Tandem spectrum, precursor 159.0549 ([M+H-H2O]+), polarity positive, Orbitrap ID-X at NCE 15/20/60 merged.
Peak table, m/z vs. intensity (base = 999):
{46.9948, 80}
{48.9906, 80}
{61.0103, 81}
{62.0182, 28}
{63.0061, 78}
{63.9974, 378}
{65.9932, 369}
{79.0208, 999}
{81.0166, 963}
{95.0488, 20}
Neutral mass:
176.0586
Give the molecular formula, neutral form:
C9H8N2O2
SMILES:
Cc1cc(C(=O)O)c2[nH]ncc2c1
